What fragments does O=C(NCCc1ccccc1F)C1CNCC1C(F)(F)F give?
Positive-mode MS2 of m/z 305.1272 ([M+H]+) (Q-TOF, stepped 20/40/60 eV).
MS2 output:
peak_mz = 103.0545 h = 39; peak_mz = 123.0608 h = 72; peak_mz = 137.0212 h = 16
peak_mz = 138.0529 h = 52; peak_mz = 152.0875 h = 40; peak_mz = 166.0478 h = 39
peak_mz = 305.1281 h = 100
